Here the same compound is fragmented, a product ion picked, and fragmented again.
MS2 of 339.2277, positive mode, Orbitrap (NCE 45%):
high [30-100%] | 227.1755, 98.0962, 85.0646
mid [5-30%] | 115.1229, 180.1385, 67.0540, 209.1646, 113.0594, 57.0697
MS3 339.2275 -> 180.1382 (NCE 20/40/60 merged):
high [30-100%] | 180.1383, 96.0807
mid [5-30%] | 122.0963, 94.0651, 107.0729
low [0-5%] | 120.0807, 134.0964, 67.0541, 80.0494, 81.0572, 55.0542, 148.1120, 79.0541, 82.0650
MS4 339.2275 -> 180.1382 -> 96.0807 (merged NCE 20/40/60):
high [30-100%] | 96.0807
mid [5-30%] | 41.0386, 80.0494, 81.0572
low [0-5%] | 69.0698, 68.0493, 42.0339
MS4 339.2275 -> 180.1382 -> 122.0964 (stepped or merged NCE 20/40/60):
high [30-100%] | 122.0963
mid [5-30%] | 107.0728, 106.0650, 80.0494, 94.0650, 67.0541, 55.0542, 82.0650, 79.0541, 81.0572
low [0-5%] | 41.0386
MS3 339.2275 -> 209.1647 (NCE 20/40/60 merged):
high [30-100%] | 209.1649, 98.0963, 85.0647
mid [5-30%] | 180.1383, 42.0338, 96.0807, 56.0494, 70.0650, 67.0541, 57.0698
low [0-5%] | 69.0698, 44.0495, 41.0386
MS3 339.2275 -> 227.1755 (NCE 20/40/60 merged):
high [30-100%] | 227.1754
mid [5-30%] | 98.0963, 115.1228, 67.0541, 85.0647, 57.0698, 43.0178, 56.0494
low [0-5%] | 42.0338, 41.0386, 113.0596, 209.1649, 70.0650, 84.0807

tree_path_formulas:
C18H31N2O4+ -(C7H13NO3)-> C11H18NO+ -(C5H8O)-> C6H10N+
C18H31N2O4+ -(C7H13NO3)-> C11H18NO+ -(C3H6O)-> C8H12N+
C18H31N2O4+ -(C6H10O3)-> C12H21N2O+
C18H31N2O4+ -(C6H8O2)-> C12H23N2O2+
adduct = [M+H]+
formula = C18H30N2O4
smiles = CC1(CNC(=O)C2CCCOC2)CCN(C(=O)C2CCCOC2)C1
